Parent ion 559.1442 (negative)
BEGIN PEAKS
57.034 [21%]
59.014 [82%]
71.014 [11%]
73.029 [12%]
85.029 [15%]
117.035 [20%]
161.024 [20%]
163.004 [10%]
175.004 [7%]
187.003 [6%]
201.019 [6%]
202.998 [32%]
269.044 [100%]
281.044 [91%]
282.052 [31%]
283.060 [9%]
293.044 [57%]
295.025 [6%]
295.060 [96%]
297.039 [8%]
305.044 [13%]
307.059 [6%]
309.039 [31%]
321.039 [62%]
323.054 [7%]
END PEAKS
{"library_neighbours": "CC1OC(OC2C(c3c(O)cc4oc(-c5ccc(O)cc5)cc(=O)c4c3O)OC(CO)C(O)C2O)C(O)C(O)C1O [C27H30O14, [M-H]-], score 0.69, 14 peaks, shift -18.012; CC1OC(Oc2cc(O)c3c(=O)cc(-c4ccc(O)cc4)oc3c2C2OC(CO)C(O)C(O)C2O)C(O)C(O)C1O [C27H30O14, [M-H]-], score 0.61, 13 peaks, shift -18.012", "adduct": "[M-H]-", "neutral_mass": "560.1530", "candidate_formulas": "C19H33Cl2F3N2O9 (-0.1 ppm), C18H33ClF4N4O5S2 (-0.4 ppm), C27H28O13 (-2.7 ppm), C25H35ClFN2O3PS2 (+2.8 ppm), C18H37ClO15S (-4.8 ppm); 363 CHNOPSFCl formulas within 5 ppm", "formula": "C27H28O13", "fragments": "295.060 C17H11O5-; 281.044 C16H9O5-; 269.044 C15H9O5-", "rdbe": "14", "instrument": "Orbitrap ID-X", "collision_energy": "NCE 60"}
